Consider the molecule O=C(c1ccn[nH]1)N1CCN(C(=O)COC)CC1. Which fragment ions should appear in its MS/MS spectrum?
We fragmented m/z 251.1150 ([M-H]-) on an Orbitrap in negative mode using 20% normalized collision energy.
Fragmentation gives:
dominant, over 30%: [41.998 [CNO-],179.094 [C8H11N4O-],251.115 [C11H15N4O3-]]
intermediate, 5 to 30%: [66.035 [C4H4N-],88.040 [C3H6NO2-],93.046 [C5H5N2-],136.052 [C6H6N3O-],157.062 [C6H9N2O3-]]
minor, up to 5%: [67.030 [C3H3N2-],110.036 [C4H4N3O-],162.067 [C8H8N3O-]]
